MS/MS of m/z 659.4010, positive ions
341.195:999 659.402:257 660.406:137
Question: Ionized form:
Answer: [2M+Na]+
Question: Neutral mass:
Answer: 318.2056
Question: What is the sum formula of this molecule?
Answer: C17H26N4O2
Question: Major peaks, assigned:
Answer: 341.195 C17H26N4NaO2+
Question: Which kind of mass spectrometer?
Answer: Bruker timsTOF Pro 2
Question: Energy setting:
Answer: 20 eV
Question: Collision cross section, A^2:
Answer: 266.1
